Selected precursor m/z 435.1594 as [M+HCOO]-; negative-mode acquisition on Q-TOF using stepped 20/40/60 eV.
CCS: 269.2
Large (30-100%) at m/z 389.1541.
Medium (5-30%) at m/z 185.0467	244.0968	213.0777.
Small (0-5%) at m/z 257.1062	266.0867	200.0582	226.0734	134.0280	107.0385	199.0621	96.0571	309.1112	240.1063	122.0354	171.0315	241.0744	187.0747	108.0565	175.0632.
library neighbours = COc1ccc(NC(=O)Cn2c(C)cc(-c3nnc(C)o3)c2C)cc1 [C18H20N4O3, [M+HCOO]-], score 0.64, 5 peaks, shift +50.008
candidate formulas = C18H20F2N6O2 (-1.0 ppm), C13H21ClF2N10 (+1.2 ppm), C18H29ClFN2O2P (-7.0 ppm); 118 CHNOPSFCl formulas within 10 ppm
formula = C18H20F2N6O2
fragments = 389.1541 C18H19F2N6O2-, 213.0777 C11H9N4O-, 185.0467 C9H5N4O-
rdbe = 11
groups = amide; methoxy; benzene ring; pyrazole
smiles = c1(NCc2cnn(CC(F)F)c2)[nH]nc(C)c1C(=O)Nc1ccccc1OC
